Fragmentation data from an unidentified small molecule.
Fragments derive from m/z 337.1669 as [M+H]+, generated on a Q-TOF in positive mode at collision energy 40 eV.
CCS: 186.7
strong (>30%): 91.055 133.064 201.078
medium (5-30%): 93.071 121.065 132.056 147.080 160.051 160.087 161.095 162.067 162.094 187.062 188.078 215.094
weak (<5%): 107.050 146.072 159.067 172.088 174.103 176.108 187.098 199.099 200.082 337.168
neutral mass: 336.1586
precursor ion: C19H21N4O2+
fragments: 201.078 C10H9N4O+; 160.051 C8H6N3O+; 133.064 C9H9O+; 121.065 C8H9O+; 91.055 C7H7+
diagnostic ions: 91.055 = benzyl/tropylium
formula: C19H20N4O2
rdbe: 12
groups: amide, methoxy, benzene ring, pyridine, imidazole
smiles: COc1ccccc1CN(C(=O)c1cnc2c(c1)ncn2C)C1CC1
